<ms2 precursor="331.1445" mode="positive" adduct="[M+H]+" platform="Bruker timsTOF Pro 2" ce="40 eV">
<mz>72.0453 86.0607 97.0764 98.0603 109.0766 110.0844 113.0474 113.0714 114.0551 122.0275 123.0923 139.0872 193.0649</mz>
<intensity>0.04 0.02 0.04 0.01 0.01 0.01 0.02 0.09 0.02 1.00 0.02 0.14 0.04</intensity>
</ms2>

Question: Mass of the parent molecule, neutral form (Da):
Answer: 330.1362
Question: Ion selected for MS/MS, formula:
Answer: C13H23N4O4S+
Question: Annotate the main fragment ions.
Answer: 139.0872 C7H11N2O+; 122.0275 C3H8NO2S+; 113.0714 C5H9N2O+
Question: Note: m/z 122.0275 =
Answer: C3H8NO2S+
Question: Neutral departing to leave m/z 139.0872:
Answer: C6H12N2O3S
Question: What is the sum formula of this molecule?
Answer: C13H22N4O4S
Question: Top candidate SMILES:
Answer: Cc1n[nH]c(C)c1C1COCCN1C(=O)CN(C)S(C)(=O)=O
